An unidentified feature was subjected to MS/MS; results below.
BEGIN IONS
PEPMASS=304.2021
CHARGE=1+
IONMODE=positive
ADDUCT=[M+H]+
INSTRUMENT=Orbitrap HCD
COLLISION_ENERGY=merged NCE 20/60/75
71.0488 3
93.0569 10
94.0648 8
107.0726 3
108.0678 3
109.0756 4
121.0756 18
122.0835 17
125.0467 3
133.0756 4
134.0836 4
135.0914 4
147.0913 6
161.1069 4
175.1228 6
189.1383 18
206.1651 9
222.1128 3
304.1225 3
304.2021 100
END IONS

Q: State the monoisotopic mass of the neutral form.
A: 303.1947
Q: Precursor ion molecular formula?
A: C17H26N3O2+
Q: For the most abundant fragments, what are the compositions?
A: 189.1383 C12H17N2+; 122.0835 C7H10N2+; 121.0756 C7H9N2+
Q: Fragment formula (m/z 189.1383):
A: C12H17N2+
Q: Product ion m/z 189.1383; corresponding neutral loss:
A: C5H9NO2
Q: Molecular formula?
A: C17H25N3O2
Q: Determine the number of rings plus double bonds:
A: 7
Q: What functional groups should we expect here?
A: amide, aniline nitrogen, pyridine, piperidine
Q: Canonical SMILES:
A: Cc1cc(N2CCC(CNC(=O)C3CCOC3)CC2)ccn1
